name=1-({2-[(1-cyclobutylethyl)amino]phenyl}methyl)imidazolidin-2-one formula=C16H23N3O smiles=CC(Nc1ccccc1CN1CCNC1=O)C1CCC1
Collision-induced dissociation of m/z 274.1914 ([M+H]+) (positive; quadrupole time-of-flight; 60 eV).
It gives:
less abundant (5-30%): 77.0391 [C6H5+]; 79.0545 [C6H7+]; 91.0546 [C7H7+]; 99.0557 [C4H7N2O+]; 117.0582 [C8H7N+]; 118.0657 [C8H8N+]; 132.0809 [C9H10N+]; 158.0974 [C11H12N+]; 160.1125 [C11H14N+] | abundant (>30%): 106.0656 [C7H8N+]; 130.0661 [C9H8N+]; 144.0817 [C10H10N+]
